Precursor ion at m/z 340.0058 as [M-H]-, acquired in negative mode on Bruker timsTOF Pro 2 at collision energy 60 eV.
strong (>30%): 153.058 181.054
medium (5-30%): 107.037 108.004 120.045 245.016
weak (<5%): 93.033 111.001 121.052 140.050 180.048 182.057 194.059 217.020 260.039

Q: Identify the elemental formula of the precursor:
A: C14H11ClNO5S-
Q: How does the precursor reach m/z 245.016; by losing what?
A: C2H4ClO2
Q: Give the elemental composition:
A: C14H12ClNO5S
Q: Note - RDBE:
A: 9
Q: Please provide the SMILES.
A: CN(c1cccc(O)c1)S(=O)(=O)c1ccc(C(=O)O)cc1Cl
